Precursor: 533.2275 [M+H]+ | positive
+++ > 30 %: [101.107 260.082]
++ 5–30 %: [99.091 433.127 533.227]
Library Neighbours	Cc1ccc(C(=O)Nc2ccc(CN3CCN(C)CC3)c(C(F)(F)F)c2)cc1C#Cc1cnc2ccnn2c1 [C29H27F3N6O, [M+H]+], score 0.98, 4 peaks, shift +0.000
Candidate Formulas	C21H38ClFN2O10 (+0.6 ppm), C29H27F3N6O (+0.7 ppm), C30H38ClFO3S (-2.3 ppm), C17H37ClF4N6O4S (-3.6 ppm); 204 CHNOPSFCl formulas within 5 ppm
Formula	C29H27F3N6O
Smiles	Cc1ccc(C(=O)Nc2ccc(CN3CCN(C)CC3)c(C(F)(F)F)c2)cc1C#Cc1cnc2cccnn12
Name	Ponatinib
Instrument	Orbitrap ID-X
Collision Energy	20% (normalized)
